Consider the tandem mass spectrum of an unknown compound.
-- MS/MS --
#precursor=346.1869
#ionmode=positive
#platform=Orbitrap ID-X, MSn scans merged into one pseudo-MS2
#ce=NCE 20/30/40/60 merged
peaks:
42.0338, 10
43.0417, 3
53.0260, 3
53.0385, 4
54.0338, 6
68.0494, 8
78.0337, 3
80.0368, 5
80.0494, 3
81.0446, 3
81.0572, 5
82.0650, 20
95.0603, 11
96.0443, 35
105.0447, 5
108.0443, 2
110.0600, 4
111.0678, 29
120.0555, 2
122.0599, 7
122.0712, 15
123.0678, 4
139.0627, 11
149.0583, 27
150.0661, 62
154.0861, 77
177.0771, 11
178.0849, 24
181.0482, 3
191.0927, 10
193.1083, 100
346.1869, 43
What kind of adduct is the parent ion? [M+H]+. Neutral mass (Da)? 345.1801. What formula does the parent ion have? C17H24N5O3+. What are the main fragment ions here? 193.1083 C9H13N4O+; 178.0849 C8H10N4O+; 154.0861 C8H12NO2+; 150.0661 C7H8N3O+; 149.0583 C7H7N3O+; 139.0627 C7H9NO2+; 122.0712 C6H8N3+; 111.0678 C6H9NO+. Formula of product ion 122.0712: C6H8N3+. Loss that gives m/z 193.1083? C8H11NO2. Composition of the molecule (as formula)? C17H23N5O3. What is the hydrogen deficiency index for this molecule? 9. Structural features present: methoxy, urea, benzene ring, pyrimidine. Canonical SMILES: n1c(N(C)C)nc(C)c(NC(=O)Nc2cc(OC)cc(OC)c2)c1C.
